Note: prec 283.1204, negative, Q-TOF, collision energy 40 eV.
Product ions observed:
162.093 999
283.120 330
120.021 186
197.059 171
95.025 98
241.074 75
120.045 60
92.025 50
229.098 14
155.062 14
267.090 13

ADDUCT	[M-H]-
NEUTRAL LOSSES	C3H6 (propene) to 241.074
FORMULA	C15H16N4O2
RDBE	10
SMILES	CC(C)NC(=O)c1ccc(C(=O)Nc2cnccn2)cc1
NAME	N1-(propan-2-yl)-N4-(pyrazin-2-yl)benzene-1,4-dicarboxamide
